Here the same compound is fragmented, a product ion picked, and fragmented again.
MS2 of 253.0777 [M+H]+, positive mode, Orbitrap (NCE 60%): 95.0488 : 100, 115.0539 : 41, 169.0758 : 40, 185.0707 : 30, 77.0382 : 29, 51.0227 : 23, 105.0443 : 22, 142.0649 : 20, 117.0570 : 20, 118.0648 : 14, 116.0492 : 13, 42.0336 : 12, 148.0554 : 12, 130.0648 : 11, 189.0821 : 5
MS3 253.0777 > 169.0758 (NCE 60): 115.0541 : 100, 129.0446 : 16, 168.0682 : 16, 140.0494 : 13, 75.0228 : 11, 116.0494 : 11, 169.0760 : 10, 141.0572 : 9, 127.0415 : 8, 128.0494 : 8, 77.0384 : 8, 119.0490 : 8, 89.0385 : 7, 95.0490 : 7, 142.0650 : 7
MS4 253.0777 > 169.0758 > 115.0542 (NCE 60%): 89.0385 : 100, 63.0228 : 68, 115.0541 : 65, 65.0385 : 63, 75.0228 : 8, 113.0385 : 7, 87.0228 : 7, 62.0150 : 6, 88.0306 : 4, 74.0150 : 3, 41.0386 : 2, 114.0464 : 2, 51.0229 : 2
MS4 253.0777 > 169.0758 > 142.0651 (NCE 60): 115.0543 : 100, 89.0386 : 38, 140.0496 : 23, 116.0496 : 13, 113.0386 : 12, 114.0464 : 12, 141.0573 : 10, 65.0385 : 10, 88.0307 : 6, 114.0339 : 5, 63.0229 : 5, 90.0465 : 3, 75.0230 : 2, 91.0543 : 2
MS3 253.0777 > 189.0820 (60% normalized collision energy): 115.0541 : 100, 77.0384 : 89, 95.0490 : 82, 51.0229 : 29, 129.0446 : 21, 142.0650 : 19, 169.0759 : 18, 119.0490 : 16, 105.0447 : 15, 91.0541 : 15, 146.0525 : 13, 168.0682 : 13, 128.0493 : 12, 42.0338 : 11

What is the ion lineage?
C12H11F2N2O2+ -(CH2F2O2)-> C11H9N2+ -(C2H2N2)-> C9H7+
C12H11F2N2O2+ -(CH2F2O2)-> C11H9N2+ -(CHN)-> C10H8N+
C12H11F2N2O2+ -(CHFO2)-> C11H10FN2+
- MolecularFormula: C12H10F2N2O2
- Assigned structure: Cc1nn(-c2ccccc2)c(C(F)F)c1C(=O)O
